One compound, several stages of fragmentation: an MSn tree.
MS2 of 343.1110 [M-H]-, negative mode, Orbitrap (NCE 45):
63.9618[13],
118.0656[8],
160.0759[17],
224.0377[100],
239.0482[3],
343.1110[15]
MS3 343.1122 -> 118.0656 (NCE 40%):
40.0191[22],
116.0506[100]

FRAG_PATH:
C18H19N2O3S- -(C10H11NO3S)-> C8H8N-
1. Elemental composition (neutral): C18H20N2O3S
2. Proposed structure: CC(=O)N1CCc2cc(S(=O)(=O)NC(C)c3ccccc3)ccc21
